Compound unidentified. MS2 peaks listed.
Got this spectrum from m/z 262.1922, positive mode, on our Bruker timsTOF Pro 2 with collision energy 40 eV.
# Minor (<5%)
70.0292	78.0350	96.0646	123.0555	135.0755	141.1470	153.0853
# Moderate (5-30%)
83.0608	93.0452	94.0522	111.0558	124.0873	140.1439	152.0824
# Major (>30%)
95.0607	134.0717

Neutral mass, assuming [M+H]+: 262.1922 - 1.0073 = 261.1849 Da.
Mass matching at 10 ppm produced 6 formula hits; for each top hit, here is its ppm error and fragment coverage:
C12H24FN3O2 -1.3 ppm, 11%
C15H23N3O +3.1 ppm, 95%
C8H20FN9 +9.0 ppm, 48%
Since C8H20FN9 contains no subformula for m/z 140.1439, and C15H23N3O yields C9H18N+, the latter is preferred.
Most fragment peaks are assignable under C15H23N3O, so it is kept (+3.1 ppm, RDBE 6).
Can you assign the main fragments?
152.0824 C7H10N3O+, loss of C8H14
134.0717 C7H8N3+, loss of C8H16O
124.0873 C6H10N3+, loss of C9H14O
95.0607 C5H7N2+, loss of C10H17NO
93.0452 C5H5N2+, loss of C10H19NO
Cleaved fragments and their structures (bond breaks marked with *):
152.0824 *N(C)C(=O)c1ccnc(C)n1
95.0607 *c1ccnc(C)n1
93.0452 *c1ccnc(C)n1
Output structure Cc1nccc(C(=O)N(C)C2CCCCCCC2)n1, formula C15H23N3O.
